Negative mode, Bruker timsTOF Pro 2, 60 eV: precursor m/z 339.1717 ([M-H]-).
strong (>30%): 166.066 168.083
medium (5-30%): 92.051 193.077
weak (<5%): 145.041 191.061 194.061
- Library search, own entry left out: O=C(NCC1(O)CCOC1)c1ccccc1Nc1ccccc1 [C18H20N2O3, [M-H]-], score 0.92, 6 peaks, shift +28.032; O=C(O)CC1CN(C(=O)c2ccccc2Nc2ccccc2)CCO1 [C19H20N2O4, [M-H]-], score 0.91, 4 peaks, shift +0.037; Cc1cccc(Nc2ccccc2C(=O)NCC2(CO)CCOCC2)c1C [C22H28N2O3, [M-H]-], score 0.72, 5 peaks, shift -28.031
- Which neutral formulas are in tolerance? C20H24N2O3 (+0.8 ppm), C19H29ClO3 (-4.5 ppm), C18H23F3N2O (+8.0 ppm); 42 CHNOPSFCl formulas within 10 ppm
- Give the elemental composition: C20H24N2O3
- Give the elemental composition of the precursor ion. C20H23N2O3-
- Assign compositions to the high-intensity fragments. 168.083 C12H10N-, 166.066 C12H8N-, 92.051 C6H6N-
- Groups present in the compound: amide, methoxy, aniline nitrogen, benzene ring
- Structure, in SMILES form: COC1(CNC(=O)c2ccccc2Nc2ccccc2)CCOCC1
